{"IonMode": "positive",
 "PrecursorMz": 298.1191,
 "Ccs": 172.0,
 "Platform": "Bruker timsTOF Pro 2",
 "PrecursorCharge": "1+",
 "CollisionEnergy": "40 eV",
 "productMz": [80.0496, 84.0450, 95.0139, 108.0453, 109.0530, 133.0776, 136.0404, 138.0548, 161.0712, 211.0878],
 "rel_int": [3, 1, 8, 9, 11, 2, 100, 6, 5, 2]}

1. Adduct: [M+H]+
2. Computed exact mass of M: 297.1113
3. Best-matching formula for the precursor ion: C16H16N3O3+
4. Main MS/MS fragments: 161.0712 C9H9N2O+, 138.0548 C7H8NO2+, 136.0404 C7H6NO2+, 109.0530 C6H7NO+, 108.0453 C6H6NO+, 80.0496 C5H6N+
5. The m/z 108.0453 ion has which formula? C6H6NO+
6. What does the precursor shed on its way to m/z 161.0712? C7H7NO2
7. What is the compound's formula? C16H15N3O3
8. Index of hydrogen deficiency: 11
9. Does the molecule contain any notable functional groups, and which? amide, lactam, benzene ring, pyridine
10. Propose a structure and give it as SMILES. CN1C(=O)CN(C(=O)c2ccc(=O)n(C)c2)c2ccccc21
11. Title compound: 1-methyl-4-(1-methyl-6-oxo-1,6-dihydropyridine-3-carbonyl)-1,2,3,4-tetrahydroquinoxalin-2-one
